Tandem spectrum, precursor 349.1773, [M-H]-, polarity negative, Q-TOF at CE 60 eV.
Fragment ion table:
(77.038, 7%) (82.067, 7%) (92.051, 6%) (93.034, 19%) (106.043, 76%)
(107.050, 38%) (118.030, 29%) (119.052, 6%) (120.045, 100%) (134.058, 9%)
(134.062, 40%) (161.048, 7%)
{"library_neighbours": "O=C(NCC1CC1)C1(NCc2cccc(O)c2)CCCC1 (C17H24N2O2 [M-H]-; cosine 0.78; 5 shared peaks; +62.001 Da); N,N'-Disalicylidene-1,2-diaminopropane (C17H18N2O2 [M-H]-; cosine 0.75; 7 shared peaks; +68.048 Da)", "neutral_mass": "350.1842", "formula": "C18H26N2O5", "fragments": "134.062 C8H8NO-, 120.045 C7H6NO-, 106.043 C7H6O-", "smiles": "COCC1(C(=O)O)CCCN1CC(=O)N(C)Cc1ccccc1OC"}
